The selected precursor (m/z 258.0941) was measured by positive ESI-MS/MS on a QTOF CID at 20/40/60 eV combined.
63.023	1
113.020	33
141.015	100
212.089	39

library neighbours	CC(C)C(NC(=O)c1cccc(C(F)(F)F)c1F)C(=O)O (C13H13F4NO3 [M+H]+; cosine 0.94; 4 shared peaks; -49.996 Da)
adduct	[M+H]+
candidate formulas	C12H13F2NO3 (+1.8 ppm), C9H14F3NO4 (-2.6 ppm), C6H16ClN5O4 (-8.8 ppm); 18 CHNOPSFCl formulas within 10 ppm
formula	C12H13F2NO3
fragments	212.089 C11H12F2NO+, 141.015 C7H3F2O+, 113.020 C6H3F2+
smiles	Fc1cccc(F)c1C(=O)NC(C(=O)O)C(C)C
